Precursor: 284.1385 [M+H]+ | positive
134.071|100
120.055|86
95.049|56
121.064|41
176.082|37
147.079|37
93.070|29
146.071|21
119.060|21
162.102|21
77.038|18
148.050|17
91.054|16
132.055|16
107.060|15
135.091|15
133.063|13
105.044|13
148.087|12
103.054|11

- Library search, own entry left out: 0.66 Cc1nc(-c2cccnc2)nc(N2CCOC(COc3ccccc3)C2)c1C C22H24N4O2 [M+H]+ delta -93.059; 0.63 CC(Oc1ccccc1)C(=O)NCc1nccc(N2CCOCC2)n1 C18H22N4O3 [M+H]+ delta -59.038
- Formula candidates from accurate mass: C11H18ClN7 (0.0 ppm), C8H21N5O4S (-0.7 ppm), C9H14FN9O (+2.4 ppm), C16H17N3O2 (-3.0 ppm), C9H22FN5S2 (+4.1 ppm); 10 CHNOPSFCl formulas within 5 ppm
- Empirical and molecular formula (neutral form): C16H17N3O2
- Which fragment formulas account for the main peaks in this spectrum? 134.071 C7H8N3+, 120.055 C6H6N3+, 95.049 C6H7O+
- Notable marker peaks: 77.038 = phenyl
- How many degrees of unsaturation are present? 10
- Please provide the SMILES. CC(Oc1ccccc1)C(=O)Nc1nccnc1C1CC1
- Which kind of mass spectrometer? Orbitrap ID-X
- Collision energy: NCE 60
